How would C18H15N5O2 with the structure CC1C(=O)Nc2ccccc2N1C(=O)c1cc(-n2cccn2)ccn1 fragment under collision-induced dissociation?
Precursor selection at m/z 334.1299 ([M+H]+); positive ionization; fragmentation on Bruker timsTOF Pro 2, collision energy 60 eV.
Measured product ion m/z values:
69.0454[21] [C3H5N2+]
75.0110[8] [C5HN+]
76.0188[74] [C5H2N+]
90.0345[11] [C6H4N+]
117.0450[21] [C7H5N2+]
119.0610[6] [C7H7N2+]
144.0559[100] [C8H6N3+]
161.0719[5] [C9H9N2O+]
194.0728[2] [C12H8N3+]
195.0802[4]
220.0874[3] [C14H10N3+]
221.0934[3]
262.1100[4] [C15H12N5+]
CCS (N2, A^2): 176.9
